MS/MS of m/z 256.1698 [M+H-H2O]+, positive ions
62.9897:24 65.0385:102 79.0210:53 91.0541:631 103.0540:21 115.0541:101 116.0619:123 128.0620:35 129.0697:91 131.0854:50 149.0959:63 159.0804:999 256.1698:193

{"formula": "C17H23NO2", "fragments": "159.0804 C11H11O+; 116.0619 C9H8+; 91.0541 C7H7+", "smiles": "CC1(O)CCCN(C(=O)c2ccc3c(c2)CCCC3)C1", "instrument": "Orbitrap ID-X, MSn scans merged into one pseudo-MS2", "collision_energy": "merged NCE 20/30/40/60"}
